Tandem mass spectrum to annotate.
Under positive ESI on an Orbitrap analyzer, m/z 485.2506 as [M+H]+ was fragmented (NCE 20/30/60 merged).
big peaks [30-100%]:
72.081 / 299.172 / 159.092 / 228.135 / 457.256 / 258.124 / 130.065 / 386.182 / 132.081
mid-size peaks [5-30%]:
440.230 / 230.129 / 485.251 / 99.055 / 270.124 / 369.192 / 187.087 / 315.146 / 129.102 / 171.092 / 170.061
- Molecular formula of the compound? C24H32N6O5
- What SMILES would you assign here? CC1NC(=O)CNC(=O)C(C(C)C)NC(=O)C(C)NC(=O)C(Cc2c[nH]c3ccccc23)NC1=O
